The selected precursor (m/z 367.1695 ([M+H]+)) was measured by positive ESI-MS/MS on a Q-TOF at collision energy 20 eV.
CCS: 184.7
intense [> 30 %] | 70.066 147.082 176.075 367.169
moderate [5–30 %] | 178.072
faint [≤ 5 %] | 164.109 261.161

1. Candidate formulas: C19H22N6S (-1.2 ppm), C12H25F3N2O7 (+2.3 ppm), C18H26N2O4S (+2.4 ppm); 75 CHNOPSFCl formulas within 10 ppm
2. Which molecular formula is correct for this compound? C18H26N2O4S
3. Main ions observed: 176.075 C7H14NO2S+; 147.082 C10H11O+; 70.066 C4H8N+
4. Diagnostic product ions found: 70.066 = pyrrolinium (proline/pyrrolidine immonium)
5. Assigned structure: CCCS(=O)(=O)N1CCCC1C(=O)NCCc1ccc2c(c1)CCO2
